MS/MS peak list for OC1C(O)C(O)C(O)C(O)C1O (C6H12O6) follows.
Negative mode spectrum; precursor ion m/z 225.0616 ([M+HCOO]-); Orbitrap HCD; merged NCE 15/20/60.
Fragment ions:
44.9977 100
179.0558 18
225.0613 8
87.0082 3
